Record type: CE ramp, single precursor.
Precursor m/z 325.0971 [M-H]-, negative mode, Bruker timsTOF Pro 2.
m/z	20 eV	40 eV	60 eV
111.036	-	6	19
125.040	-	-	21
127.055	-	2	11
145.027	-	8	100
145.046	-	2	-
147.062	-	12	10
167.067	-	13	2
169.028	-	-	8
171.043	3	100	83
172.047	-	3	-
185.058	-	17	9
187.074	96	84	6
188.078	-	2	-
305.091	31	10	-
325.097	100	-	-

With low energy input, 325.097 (C16H13F4N2O-) is the prominent product ion; with high energy input, 145.027 (C7H4F3-) is.
{"fragments": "305.091 C16H12F3N2O-, 187.074 C10H10F3-, 185.058 C10H8F3-, 171.043 C9H6F3-, 167.067 C10H9F2-, 147.062 C10H8F-, 145.027 C7H4F3-, 127.055 C10H7-", "formula": "C16H14F4N2O", "smiles": "CCC(C(=O)Nc1ccncc1F)c1cccc(C(F)(F)F)c1"}
